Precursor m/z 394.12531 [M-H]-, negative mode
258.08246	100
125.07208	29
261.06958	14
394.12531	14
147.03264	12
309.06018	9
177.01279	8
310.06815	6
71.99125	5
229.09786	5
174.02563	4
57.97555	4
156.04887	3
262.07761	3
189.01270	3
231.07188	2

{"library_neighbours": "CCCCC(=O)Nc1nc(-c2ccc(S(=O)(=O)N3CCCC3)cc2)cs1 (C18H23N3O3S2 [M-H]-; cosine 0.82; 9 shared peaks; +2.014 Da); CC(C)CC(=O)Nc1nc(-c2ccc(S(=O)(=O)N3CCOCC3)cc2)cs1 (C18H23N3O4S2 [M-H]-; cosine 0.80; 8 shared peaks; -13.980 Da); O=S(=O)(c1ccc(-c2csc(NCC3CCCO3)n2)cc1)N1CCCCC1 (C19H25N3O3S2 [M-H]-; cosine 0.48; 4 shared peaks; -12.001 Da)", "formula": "C18H25N3O3S2", "fragments": "310.06815 C13H16N3O2S2-; 258.08246 C14H14N2OS-; 156.04887 C7H10NOS-; 71.99125 C2H2NS-; 57.97555 CNS-", "smiles": "S(=O)(=O)(c1ccc(-c2csc(NC(=O)C(C)CC)n2)cc1)N(CC)CC", "name": "FASN-IN-1", "instrument": "Orbitrap ID-X", "collision_energy": "NCE 45%"}
